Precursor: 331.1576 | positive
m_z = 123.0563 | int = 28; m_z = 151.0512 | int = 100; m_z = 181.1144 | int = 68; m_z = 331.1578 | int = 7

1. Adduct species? [M+H]+
2. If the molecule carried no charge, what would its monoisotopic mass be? 330.1492
3. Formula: C17H19FN4O2
4. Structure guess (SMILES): Cc1ccc(=O)n(CC(=O)N2CCN(c3ccccc3F)CC2)n1
5. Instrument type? Bruker timsTOF Pro 2
6. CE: 20 eV
7. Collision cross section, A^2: 170.5
